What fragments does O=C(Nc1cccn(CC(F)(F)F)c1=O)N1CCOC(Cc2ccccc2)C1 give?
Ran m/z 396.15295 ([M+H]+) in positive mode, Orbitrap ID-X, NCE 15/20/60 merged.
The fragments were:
(178.12257;1.00)
(219.03766;0.63)
(91.05420;0.31)
(199.03168;0.29)
(117.06989;0.21)
(163.04791;0.12)
(204.10182;0.08)
(74.05998;0.07)
(396.15245;0.06)
(115.05428;0.04)
(143.04164;0.04)
(191.04305;0.02)
(56.04948;0.02)
